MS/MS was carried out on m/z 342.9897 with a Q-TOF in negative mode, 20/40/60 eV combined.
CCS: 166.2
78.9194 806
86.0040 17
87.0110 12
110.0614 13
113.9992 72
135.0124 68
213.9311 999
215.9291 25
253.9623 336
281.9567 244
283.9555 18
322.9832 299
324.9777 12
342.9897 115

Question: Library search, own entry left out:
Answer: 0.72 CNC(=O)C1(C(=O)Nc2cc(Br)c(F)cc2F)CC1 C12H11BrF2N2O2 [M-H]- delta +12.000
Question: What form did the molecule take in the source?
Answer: [M-H]-
Question: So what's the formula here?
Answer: C13H11BrF2N2O2
Question: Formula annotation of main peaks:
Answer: 322.9832 C13H9BrFN2O2-; 213.9311 C7H2BrFNO-; 135.0124 C7H2FNO-; 78.9194 Br-
Question: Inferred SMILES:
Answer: Cc1noc(C)c1CC(=O)Nc1cc(Br)c(F)cc1F
